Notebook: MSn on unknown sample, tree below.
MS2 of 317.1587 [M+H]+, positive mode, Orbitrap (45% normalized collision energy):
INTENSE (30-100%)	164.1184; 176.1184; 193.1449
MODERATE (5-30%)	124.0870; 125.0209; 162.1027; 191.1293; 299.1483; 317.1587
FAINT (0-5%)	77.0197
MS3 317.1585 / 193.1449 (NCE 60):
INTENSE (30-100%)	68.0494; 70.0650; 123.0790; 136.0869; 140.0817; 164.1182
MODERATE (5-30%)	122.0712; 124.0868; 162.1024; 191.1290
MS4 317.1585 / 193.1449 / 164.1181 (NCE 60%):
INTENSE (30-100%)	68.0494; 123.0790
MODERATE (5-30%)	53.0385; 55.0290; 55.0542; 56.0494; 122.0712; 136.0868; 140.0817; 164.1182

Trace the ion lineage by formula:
C14H20F3N4O+, minus C4H3F3O gives C10H17N4+, minus CH3N gives C9H14N3+
{"formula": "C14H19F3N4O", "smiles": "O=C(CCC(F)(F)F)N1CCCC(c2n[nH]c(C3CC3)n2)C1"}
